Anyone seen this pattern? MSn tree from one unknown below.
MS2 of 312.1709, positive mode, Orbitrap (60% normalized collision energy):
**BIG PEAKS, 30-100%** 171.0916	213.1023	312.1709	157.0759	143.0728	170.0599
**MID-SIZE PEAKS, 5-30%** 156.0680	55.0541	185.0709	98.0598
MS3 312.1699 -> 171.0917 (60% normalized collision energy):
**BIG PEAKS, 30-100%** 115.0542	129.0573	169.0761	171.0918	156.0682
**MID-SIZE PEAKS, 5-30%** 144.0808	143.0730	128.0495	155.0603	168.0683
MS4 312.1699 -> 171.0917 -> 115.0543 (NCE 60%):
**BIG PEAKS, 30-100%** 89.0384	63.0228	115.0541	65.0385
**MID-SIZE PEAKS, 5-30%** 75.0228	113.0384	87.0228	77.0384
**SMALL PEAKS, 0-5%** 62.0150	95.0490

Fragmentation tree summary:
C18H22N3O2+ -(C7H11NO2)-> C11H11N2+ -(C2H4N2)-> C9H7+
1. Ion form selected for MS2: [M+H]+
2. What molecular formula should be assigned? C18H21N3O2
3. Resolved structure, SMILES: O=C(C1CN(c2ccnc3ccccc23)CCO1)N1CCCC1
